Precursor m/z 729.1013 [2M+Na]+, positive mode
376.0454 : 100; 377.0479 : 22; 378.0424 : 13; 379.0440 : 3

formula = C16H16FNO3S2
instrument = Bruker timsTOF Pro 2
collision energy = stepped 20/40/60 eV
ccs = 258.4
